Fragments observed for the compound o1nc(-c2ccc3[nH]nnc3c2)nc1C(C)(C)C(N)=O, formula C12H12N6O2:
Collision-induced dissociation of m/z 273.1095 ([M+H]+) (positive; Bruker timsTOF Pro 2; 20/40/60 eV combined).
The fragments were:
5-30%: [90.035, 105.046, 114.055, 130.041]
30-100%: [86.061 [C4H8NO+], 160.063 [C7H6N5+], 186.042 [C8H4N5O+], 200.093 [C10H10N5+]]
CCS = 223.3
